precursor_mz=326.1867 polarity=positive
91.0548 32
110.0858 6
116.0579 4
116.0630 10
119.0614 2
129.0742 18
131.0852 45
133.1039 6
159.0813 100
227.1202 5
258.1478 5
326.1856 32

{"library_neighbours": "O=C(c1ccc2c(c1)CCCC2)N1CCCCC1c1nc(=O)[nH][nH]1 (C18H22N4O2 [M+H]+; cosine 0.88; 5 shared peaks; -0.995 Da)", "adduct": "[M+H]+", "formula": "C19H23N3O2", "fragments": "159.0813 C11H11O+, 133.1039 C10H13+, 131.0852 C10H11+, 116.0630 C9H8+, 91.0548 C7H7+", "rdbe": "10", "groups": "amide; methoxy; benzene ring; pyrrolidine; imidazole", "smiles": "COC1CC(c2ncc[nH]2)N(C(=O)c2cccc3c2CCCC3)C1", "instrument": "Bruker timsTOF Pro 2", "collision_energy": "stepped 20/40/60 eV", "ccs": "178.2"}
